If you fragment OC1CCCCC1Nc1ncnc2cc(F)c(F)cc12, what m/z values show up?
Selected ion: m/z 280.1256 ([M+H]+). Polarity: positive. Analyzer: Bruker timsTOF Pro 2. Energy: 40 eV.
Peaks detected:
major: 182.053 [C8H6F2N3+]
moderate: 81.071 [C6H9+]; 165.027 [C8H3F2N2+]; 194.055 [C9H6F2N3+]; 262.117 [C14H14F2N3+]
minor: 79.055; 167.043 [C8H5F2N2+]; 193.058 [C10H7F2N2+]
